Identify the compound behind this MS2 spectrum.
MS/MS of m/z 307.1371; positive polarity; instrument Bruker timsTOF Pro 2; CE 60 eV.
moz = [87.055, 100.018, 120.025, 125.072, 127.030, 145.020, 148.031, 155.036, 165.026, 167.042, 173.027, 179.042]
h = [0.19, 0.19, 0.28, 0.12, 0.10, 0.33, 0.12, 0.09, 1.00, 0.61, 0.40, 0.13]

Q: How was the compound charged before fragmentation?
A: [M+H]+
Q: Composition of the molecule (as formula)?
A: C15H16F2N4O
Q: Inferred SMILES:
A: N#Cc1cc(F)c(N2CCC(N3CCNC3=O)CC2)c(F)c1
